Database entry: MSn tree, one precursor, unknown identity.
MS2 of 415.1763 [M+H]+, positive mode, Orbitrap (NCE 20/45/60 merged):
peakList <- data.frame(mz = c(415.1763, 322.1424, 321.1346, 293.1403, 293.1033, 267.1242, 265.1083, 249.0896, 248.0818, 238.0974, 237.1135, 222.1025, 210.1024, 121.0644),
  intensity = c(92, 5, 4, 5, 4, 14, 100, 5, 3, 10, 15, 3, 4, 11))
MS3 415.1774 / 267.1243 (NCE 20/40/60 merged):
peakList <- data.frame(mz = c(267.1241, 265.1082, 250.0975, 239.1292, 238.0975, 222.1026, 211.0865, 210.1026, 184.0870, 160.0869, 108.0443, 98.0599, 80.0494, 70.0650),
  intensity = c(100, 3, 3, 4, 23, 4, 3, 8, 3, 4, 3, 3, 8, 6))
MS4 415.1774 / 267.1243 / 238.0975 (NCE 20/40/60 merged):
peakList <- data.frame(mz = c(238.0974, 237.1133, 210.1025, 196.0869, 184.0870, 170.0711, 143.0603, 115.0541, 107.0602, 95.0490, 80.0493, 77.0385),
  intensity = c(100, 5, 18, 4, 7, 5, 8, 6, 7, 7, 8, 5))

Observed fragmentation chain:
C24H23N4O3+, minus C9H8O2 gives C15H15N4O+, minus CH3N gives C14H12N3O+
Which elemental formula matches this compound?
C24H22N4O3
Give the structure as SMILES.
CC(Oc1ccccc1)C(=O)N1CCc2c(nc3cc(-c4ccccc4)[nH]n3c2=O)C1
So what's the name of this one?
6-(2-phenoxypropanoyl)-2-phenyl-5,6,7,8-tetrahydropyrazolo[1,5-a]pyrido[3,4-d]pyrimidin-9(1H)-one
